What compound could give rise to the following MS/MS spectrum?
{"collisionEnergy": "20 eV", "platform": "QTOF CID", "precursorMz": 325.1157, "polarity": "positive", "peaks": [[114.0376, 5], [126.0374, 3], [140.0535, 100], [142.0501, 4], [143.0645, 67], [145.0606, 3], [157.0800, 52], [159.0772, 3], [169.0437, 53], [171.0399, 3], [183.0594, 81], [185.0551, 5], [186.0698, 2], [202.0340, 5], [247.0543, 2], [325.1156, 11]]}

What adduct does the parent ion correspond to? [M+H]+
Anyone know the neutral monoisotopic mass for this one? 324.1079
What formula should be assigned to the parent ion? C14H21N4OS2+
Base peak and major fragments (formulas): 183.0594 C8H11N2OS+; 169.0437 C7H9N2OS+; 157.0800 C7H13N2S+; 143.0645 C6H11N2S+; 140.0535 C7H10NS+; 114.0376 C5H8NS+
Peak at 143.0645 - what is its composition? C6H11N2S+
Anyone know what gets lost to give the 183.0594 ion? C6H10N2S
Assigned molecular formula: C14H20N4OS2
IHD? 7
Does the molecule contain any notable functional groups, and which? urea, thiazole
Molecular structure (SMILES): N(C(=O)NCC(C)c1nccs1)C(CC)c1nc(C)cs1
